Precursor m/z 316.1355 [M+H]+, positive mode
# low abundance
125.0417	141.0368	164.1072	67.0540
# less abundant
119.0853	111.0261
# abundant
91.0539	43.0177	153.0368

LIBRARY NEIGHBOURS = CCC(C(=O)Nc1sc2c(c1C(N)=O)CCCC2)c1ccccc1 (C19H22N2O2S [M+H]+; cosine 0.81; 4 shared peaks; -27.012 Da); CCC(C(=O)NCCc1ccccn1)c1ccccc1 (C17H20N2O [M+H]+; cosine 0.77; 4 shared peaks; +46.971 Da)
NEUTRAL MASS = 315.1293
CANDIDATE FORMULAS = C9H21N3O9 (+1.4 ppm), C8H19F2N7O2S (-2.1 ppm), C18H21NO2S (-3.4 ppm), C11H26NO5PS (+4.1 ppm); 23 CHNOPSFCl formulas within 5 ppm
FORMULA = C18H21NO2S
FRAGMENTS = 153.0368 C8H9OS+; 119.0853 C9H11+; 111.0261 C6H7S+; 91.0539 C7H7+; 43.0177 C2H3O+
GROUPS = amide; ketone; benzene ring; thiophene
SMILES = c1(C(C)=O)ccc(CCNC(=O)C(CC)c2ccccc2)s1
INSTRUMENT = Orbitrap ID-X
COLLISION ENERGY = NCE 60%
